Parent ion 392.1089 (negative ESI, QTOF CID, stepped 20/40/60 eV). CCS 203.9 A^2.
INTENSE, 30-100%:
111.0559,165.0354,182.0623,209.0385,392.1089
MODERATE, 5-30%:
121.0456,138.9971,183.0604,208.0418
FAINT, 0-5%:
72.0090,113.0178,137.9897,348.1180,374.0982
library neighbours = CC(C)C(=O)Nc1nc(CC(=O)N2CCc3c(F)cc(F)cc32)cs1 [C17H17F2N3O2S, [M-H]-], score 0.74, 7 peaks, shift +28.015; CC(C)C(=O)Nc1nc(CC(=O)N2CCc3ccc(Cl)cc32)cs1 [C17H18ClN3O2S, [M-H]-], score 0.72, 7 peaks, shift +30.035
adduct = [M-H]-
candidate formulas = C18H20FN3O4S (+0.8 ppm), C14H23ClF3NO6 (-1.1 ppm), C15H20N7O2PS (+6.3 ppm), C15H24NO9P (-6.8 ppm), C15H24FN3O4S2 (-7.8 ppm); 145 CHNOPSFCl formulas within 10 ppm
formula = C18H20FN3O4S
fragments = 209.0385 C9H9N2O2S-; 182.0623 C9H9FNO2-; 165.0354 C9H6FO2-
smiles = CC(C)C(=O)Nc1nc(CC(=O)NC(Cc2ccc(F)cc2)C(=O)O)cs1
